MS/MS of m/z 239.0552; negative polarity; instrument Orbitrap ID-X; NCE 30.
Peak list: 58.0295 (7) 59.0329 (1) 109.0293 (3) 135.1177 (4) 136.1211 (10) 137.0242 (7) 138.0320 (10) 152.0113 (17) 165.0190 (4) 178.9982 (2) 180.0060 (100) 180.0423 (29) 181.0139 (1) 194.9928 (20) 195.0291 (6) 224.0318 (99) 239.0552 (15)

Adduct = [M-H]-
Neutral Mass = 240.0634
Precursor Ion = C11H11O6-
Fragments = 224.0318 C10H8O6-; 180.0423 C9H8O4-; 180.0060 C8H4O5-; 152.0113 C7H4O4-; 138.0320 C7H6O3-
Formula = C11H12O6
Smiles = COc1c(O)cc2c(c1O)C(C(C)O)OC2=O
